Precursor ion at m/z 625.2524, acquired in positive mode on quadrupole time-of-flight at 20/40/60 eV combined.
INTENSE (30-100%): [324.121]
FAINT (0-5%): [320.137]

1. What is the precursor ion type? [2M+Na]+
2. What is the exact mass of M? 301.1314
3. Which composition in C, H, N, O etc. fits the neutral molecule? C17H19NO4
4. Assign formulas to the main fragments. 324.121 C17H19NNaO4+
